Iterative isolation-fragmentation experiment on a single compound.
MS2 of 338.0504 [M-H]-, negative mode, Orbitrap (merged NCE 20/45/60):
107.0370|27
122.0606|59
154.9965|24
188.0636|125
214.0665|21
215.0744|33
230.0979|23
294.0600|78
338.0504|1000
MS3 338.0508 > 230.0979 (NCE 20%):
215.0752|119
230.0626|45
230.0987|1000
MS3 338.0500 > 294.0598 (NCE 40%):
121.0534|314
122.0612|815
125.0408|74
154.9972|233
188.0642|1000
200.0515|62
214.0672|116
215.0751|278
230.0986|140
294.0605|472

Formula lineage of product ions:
C15H13FNO5S- -(CO2)-> C14H13FNO3S-
- Assigned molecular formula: C15H14FNO5S
- SMILES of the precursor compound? COc1cc(NS(=O)(=O)c2cc(F)ccc2C)ccc1C(=O)O
